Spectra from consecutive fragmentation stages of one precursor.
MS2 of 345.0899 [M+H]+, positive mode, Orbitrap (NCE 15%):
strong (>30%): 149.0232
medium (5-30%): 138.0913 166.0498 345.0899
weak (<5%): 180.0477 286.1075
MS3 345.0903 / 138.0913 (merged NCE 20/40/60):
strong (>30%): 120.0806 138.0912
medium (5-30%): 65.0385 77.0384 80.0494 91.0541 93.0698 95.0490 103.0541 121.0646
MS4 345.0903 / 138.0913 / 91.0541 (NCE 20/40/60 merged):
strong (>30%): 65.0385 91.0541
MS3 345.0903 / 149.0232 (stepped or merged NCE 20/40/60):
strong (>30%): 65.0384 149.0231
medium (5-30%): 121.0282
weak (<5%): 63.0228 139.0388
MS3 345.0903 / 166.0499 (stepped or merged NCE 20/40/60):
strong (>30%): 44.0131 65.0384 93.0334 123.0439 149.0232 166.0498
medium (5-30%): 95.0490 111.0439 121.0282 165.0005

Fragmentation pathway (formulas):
C17H17N2O4S+, minus C9H5NO3S gives C8H12NO+, minus CH5NO gives C7H7+
C17H17N2O4S+, minus C9H12N2OS gives C8H5O3+
C17H17N2O4S+, minus C9H9NOS gives C8H8NO3+
Formula: C17H16N2O4S
Smiles: Cc1cc(C)c(O)c(NC(=S)NC(=O)c2ccc3c(c2)OCO3)c1
